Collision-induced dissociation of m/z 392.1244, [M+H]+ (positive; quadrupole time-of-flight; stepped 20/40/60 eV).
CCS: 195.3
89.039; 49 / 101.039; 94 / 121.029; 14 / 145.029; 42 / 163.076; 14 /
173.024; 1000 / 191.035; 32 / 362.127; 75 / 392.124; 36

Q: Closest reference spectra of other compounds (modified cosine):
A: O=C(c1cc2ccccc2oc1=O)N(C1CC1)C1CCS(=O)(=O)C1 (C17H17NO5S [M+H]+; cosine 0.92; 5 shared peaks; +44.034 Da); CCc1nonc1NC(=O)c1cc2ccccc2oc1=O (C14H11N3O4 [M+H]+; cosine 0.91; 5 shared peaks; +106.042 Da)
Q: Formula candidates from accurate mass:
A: C21H17N3O5 (+0.8 ppm), C11H18FN9O4S (-3.9 ppm), C13H28Cl2N3O4P (-5.9 ppm); 145 CHNOPSFCl formulas within 10 ppm
Q: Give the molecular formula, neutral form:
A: C21H17N3O5
Q: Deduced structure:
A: c1cccc2cc(C(=O)Nc3nonc3-c3ccc(OCCC)cc3)c(=O)oc12
